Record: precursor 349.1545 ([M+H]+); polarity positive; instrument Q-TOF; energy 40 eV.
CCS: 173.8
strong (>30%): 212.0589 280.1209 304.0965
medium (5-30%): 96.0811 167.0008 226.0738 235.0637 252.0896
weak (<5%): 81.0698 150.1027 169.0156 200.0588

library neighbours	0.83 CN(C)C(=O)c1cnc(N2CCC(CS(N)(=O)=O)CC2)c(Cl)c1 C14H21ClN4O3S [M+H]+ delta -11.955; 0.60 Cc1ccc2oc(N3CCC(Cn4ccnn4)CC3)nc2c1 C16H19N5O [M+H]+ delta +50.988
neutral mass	348.1465
candidate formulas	C18H24ClF3O (+1.3 ppm), C16H21ClN6O (+2.0 ppm), C9H23F2N6O4P (-4.1 ppm); 67 CHNOPSFCl formulas within 10 ppm
formula	C16H21ClN6O
rdbe	9
groups	amide; pyridine; piperidine; aryl chloride
smiles	C1(Cn2cncn2)CCN(c2ncc(C(=O)N(C)C)cc2Cl)CC1
